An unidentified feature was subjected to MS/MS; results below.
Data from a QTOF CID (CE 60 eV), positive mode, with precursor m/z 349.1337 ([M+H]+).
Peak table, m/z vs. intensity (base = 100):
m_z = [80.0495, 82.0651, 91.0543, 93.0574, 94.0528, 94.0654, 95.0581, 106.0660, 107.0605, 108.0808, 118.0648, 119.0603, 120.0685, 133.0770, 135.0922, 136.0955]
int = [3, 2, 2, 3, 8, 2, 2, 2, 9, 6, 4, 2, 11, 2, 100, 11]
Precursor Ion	C16H21N4O3S+
Formula	C16H20N4O3S
Groups	amide; sulfonamide; benzene ring; imidazole
Smiles	c1(C(N)=O)cccc(S(=O)(=O)N(C)Cc2cn3c(n2)CCCC3)c1
